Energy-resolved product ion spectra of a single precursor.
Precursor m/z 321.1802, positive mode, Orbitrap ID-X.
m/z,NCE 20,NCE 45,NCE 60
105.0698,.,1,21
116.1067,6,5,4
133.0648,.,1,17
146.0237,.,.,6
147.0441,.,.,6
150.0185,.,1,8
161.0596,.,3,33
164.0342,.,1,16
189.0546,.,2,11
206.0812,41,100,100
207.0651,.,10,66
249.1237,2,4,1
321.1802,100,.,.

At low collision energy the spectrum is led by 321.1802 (C17H25N2O4+); at high energy, 206.0812 (C11H12NO3+) takes over.
{"adduct": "[M+H]+", "fragments": "207.0651 C11H11O4+; 206.0812 C11H12NO3+; 189.0546 C11H9O3+; 164.0342 C8H6NO3+; 161.0596 C10H9O2+; 133.0648 C9H9O+; 105.0698 C8H9+", "formula": "C17H24N2O4", "smiles": "CC1CCOCCN1C(=O)c1coc2c1C(=O)NCC(C)(C)C2", "name": "7,7-dimethyl-3-(5-methyl-1,4-oxazepane-4-carbonyl)-4H,5H,6H,7H,8H-furo[3,2-c]azepin-4-one"}
